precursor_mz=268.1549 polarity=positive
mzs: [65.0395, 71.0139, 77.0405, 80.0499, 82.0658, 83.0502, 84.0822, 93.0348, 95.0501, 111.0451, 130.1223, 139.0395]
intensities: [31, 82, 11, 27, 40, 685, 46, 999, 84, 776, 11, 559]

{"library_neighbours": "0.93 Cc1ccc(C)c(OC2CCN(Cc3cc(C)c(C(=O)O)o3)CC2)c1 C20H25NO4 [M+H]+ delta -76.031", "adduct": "[M+H]+", "neutral_mass": "267.1471", "candidate_formulas": "C7H21N7O2S (-0.5 ppm), C14H21NO4 (+2.1 ppm), C12H18FN5O (-7.2 ppm); 12 CHNOPSFCl formulas within 10 ppm", "formula": "C14H21NO4", "fragments": "139.0395 C7H7O3+; 111.0451 C6H7O2+; 95.0501 C6H7O+; 93.0348 C6H5O+; 83.0502 C5H7O+", "groups": "carboxylic acid, tertiary amine, pyrrolidine, furan", "smiles": "CCOCC1CCN(Cc2cc(C)c(C(=O)O)o2)C1", "instrument": "Bruker timsTOF Pro 2", "collision_energy": "60 eV", "ccs": "167.1"}
